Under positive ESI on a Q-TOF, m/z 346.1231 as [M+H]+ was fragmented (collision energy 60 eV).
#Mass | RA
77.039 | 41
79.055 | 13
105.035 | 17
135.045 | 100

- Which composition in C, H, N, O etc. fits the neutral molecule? C17H19N3O3S
- Record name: 1-[(1,3-dioxaindan-5-yl)methyl]-4-(2-methyl-1,3-thiazole-4-carbonyl)piperazine
- Structural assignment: Cc1nc(C(=O)N2CCN(Cc3ccc4c(c3)OCO4)CC2)cs1
